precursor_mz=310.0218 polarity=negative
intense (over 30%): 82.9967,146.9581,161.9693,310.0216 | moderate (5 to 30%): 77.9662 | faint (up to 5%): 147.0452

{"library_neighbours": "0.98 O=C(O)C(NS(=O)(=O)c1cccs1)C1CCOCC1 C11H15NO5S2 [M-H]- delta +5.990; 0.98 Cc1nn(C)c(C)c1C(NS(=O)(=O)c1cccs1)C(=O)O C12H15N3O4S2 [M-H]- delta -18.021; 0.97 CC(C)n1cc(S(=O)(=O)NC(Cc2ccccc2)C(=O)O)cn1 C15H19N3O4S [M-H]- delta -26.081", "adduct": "[M-H]-", "candidate_formulas": "C13H13NO4S2 (+1.5 ppm), C5H13Cl2F2N7S (-2.4 ppm), C14H6FN5OS (+4.4 ppm), C7H15F2NO6S2 (-5.8 ppm); 67 CHNOPSFCl formulas within 10 ppm", "formula": "C13H13NO4S2", "groups": "carboxylic acid; sulfonamide; benzene ring; thiophene", "smiles": "O=C(O)C(Cc1ccccc1)NS(=O)(=O)c1cccs1", "instrument": "Bruker timsTOF Pro 2", "collision_energy": "stepped 20/40/60 eV", "ccs": "166.3"}
